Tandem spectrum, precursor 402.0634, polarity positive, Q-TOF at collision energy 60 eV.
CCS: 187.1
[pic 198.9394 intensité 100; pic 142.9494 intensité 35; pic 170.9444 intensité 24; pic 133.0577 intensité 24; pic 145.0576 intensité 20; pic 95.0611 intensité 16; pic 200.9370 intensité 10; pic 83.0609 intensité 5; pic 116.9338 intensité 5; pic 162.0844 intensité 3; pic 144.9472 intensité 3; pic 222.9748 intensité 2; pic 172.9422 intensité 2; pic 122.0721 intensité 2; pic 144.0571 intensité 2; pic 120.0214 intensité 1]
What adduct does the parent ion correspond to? [M+H]+
So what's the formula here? C16H18BrF2N3O2
What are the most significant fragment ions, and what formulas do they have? 198.9394 C7H4BrO2+; 170.9444 C6H4BrO+; 142.9494 C5H4Br+
Which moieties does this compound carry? amide; benzene ring; imidazole; aryl bromide
Name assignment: 4-bromo-N-{2-[1-(difluoromethyl)-1H-imidazol-2-yl]ethyl}-2-(propan-2-yloxy)benzamide
Structure, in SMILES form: CC(C)Oc1cc(Br)ccc1C(=O)NCCc1nccn1C(F)F
